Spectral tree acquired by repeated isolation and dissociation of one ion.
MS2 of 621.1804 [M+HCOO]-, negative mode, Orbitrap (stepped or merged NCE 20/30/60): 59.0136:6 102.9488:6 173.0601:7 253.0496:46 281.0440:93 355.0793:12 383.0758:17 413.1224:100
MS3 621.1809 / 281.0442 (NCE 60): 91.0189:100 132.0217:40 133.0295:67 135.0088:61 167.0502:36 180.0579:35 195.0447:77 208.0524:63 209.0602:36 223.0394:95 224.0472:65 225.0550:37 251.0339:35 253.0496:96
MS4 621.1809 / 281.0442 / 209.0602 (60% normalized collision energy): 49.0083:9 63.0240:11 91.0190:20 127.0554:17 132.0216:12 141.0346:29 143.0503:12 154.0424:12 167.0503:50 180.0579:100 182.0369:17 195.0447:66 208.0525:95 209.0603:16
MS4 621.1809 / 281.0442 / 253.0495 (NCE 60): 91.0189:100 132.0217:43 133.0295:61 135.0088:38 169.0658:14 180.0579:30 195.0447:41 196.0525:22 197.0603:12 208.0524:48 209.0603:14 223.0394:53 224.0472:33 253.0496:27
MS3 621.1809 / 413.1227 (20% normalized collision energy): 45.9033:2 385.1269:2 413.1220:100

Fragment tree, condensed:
C29H33O15-, minus C13H24O10 gives C16H9O5-, minus C2O3 gives C14H9O2-
C29H33O15-, minus C13H24O10 gives C16H9O5-, minus CO gives C15H9O4-
C29H33O15-, minus C7H12O7 gives C22H21O8-
Q: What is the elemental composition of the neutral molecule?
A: C28H32O13
Q: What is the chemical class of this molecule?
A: Lignans, neolignans and related compounds / Lignan glycosides
Q: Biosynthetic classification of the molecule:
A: Shikimates and Phenylpropanoids > Lignans > Arylnaphthalene and aryltetralin lignans
Q: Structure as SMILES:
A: OC1C(CO)OC(Oc2c3c(cc4c2OCO4)C(c2cc(OC)c(OC)c(OC)c2)C2C(=O)OCC2C3)C(O)C1O
Q: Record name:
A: (-)-beta-Peltatin-5-o-beta-D-glucopyranoside
